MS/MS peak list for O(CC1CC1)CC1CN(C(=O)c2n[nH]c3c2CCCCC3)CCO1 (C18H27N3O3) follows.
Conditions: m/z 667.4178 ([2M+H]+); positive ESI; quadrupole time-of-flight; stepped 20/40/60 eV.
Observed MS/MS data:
334.2132 / 100 <C18H28N3O3+>; 280.1663 / 32 <C14H22N3O3+>; 163.0871 / 23 <C9H11N2O+>
